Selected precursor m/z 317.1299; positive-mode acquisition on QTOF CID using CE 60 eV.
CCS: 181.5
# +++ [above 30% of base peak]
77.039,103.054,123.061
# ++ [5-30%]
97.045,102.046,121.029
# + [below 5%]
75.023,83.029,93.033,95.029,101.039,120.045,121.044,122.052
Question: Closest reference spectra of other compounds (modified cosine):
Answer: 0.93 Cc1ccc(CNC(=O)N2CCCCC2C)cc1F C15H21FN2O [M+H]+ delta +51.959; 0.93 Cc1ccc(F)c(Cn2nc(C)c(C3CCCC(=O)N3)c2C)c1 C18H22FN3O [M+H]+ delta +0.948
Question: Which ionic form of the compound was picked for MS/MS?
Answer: [M+H]+
Question: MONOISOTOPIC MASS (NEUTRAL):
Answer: 316.1223
Question: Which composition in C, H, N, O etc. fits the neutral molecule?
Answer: C17H17FN2O3
Question: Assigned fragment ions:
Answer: 123.061 C8H8F+; 121.044 C8H6F+; 121.029 C7H5O2+; 103.054 C8H7+; 102.046 C8H6+; 101.039 C8H5+; 97.045 C6H6F+; 77.039 C6H5+
Question: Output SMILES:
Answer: Cc1ccc(CNC(=O)c2ccc(OCC(N)=O)cc2)cc1F
